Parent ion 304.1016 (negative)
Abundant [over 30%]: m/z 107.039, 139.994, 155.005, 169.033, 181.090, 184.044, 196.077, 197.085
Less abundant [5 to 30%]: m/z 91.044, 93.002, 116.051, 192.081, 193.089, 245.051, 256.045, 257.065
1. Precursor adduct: [M-H]-
2. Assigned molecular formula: C16H19NO3S
3. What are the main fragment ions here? 245.051 C13H11NO2S-; 184.044 C8H10NO2S-; 169.033 C8H9O2S-; 155.005 C6H5NO2S-; 139.994 C6H4O2S-
4. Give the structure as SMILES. CCS(=O)(=O)c1ccc(NCc2ccccc2CO)cc1
5. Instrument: Bruker timsTOF Pro 2
6. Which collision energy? 40 eV
7. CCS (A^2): 174.2
